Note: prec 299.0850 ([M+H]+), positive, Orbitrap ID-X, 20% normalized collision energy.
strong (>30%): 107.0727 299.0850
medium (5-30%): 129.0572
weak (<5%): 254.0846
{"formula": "C16H14N2O2S", "fragments": "129.0572 C9H7N+, 107.0727 C7H9N+", "name": "N-(2-methylphenyl)quinoline-5-sulfonamide", "smiles": "n1cccc2c(S(=O)(=O)Nc3ccccc3C)cccc12"}
